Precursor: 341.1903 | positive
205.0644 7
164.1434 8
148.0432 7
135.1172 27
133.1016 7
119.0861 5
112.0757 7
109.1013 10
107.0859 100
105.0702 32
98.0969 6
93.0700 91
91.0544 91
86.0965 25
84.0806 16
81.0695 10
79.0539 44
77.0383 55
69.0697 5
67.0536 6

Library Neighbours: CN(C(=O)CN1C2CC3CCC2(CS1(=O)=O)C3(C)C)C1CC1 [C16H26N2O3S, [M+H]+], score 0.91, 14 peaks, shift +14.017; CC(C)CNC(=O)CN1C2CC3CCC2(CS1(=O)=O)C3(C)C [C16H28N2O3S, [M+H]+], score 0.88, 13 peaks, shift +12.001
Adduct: [M+H]+
Formula: C17H28N2O3S
Smiles: S1(=O)(=O)CC23CCC(CC2N1CC(=O)N1CCCCC1)C3(C)C
Instrument: Bruker timsTOF Pro 2
Collision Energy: 60 eV
Ccs: 178.1
